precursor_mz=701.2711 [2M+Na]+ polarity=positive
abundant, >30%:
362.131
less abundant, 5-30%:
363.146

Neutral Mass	339.1417
Formula	C16H22FN3O2S
Instrument	Bruker timsTOF Pro 2
Collision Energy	40 eV
Ccs	263.9
